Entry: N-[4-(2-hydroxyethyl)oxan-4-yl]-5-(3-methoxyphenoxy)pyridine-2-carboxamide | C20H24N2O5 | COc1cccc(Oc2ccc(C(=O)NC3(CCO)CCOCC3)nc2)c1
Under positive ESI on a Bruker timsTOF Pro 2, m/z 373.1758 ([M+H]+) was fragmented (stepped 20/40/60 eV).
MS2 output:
81.071 49
115.055 44
145.065 58
157.053 42
172.076 45
185.048 325
200.071 767
218.082 65
228.066 482
245.093 999
246.089 109
373.176 58
